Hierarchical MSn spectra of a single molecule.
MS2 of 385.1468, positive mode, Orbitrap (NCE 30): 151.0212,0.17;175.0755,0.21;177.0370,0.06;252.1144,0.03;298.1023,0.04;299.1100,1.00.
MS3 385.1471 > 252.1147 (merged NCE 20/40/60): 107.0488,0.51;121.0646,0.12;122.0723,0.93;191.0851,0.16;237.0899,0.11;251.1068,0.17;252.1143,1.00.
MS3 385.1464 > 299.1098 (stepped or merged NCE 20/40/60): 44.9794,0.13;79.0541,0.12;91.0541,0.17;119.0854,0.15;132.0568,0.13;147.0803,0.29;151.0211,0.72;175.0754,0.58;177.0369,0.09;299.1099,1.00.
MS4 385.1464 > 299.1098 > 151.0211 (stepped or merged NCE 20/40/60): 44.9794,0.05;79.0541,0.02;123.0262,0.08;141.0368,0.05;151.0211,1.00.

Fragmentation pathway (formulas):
C22H25O4S+ -(C5H9O2S)-> C17H16O2+
C22H25O4S+ -(C4H6O2)-> C18H19O2S+ -(C10H12O)-> C8H7OS+
1. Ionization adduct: [M+H]+
2. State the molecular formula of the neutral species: C22H24O4S
3. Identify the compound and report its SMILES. CSc1ccc(C(=O)C=Cc2cc(C)c(OC(C)(C)C(=O)O)c(C)c2)cc1
4. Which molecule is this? Elafibranor
